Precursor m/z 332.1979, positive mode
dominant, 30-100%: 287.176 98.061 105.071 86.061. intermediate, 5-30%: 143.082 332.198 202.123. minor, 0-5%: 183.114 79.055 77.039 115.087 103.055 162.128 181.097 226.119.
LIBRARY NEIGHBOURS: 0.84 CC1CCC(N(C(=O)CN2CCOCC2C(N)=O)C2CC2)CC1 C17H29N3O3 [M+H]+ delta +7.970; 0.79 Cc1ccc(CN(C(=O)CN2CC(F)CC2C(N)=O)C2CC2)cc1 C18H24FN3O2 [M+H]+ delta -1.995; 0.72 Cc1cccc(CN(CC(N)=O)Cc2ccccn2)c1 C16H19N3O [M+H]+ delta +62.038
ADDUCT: [M+H]+
NEUTRAL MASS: 331.1896
CANDIDATE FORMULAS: C11H25N9OS (+1.0 ppm), C18H25N3O3 (+3.1 ppm), C11H22FN9O2 (+7.8 ppm), C15H26F5NO (-8.6 ppm); 24 CHNOPSFCl formulas within 10 ppm
FORMULA: C18H25N3O3
PRECURSOR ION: C18H26N3O3+
SMILES: Cc1ccc(CN(C(=O)CN2CCOCC2C(N)=O)C2CC2)cc1
INSTRUMENT: Bruker timsTOF Pro 2
COLLISION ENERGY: 20/40/60 eV combined
CCS: 180.3
